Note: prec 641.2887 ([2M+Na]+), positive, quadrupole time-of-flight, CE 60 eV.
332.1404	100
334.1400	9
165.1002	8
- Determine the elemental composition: C15H23N3O2S
- functional_groups: amide, urea, piperidine, thiophene
- Tentative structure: CC(CNC(=O)N1CCCC(CC(N)=O)C1)c1ccsc1
